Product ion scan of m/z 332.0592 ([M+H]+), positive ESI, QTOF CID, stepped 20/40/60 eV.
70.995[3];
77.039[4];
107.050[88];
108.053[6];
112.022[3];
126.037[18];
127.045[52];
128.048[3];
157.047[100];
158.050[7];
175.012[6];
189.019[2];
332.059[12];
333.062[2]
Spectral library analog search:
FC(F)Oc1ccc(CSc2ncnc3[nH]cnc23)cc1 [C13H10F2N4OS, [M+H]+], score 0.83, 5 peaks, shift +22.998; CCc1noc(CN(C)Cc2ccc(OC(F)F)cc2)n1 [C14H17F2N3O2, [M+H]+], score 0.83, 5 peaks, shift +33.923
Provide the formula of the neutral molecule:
C14H15F2NO2S2
Give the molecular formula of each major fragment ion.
175.012 C6H9NOS2+; 157.047 C8H7F2O+; 127.045 C6H9NS+; 126.037 C6H8NS+; 107.050 C7H7O+
Give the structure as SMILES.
CCc1nc(CS(=O)Cc2ccc(OC(F)F)cc2)cs1
